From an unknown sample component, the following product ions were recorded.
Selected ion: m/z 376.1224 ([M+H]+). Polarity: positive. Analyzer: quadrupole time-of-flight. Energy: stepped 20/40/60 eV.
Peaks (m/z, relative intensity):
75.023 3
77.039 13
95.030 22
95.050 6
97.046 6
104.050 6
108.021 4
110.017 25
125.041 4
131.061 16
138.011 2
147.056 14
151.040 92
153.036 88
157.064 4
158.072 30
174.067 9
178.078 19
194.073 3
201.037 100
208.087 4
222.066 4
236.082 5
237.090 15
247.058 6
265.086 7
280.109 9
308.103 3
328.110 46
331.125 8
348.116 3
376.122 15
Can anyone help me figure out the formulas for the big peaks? 201.037 C9H7F2O3+; 151.040 C8H7O3+; 77.039 C6H5+
Which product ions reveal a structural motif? 77.039 = phenyl
Molecular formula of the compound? C17H15F2N5O3
Degrees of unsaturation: 12
Compound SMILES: COc1ccc(C(=O)Nc2cc(-n3cnnn3)ccc2C)c(OC(F)F)c1
